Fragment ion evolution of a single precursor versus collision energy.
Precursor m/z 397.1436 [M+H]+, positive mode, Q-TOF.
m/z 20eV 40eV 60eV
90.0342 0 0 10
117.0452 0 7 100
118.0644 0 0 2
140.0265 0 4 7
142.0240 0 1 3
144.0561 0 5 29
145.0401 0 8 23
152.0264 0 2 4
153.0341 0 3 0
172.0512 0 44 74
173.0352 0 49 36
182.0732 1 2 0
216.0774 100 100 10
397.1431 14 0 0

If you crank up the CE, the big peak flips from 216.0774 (C11H10N3O2+) to 117.0452 (C7H5N2+).
Formula: C21H21ClN4O2
Smiles: CC1(C)CN(c2ccc(Cl)cc2)CCN1C(=O)c1coc(-c2cccnc2)n1
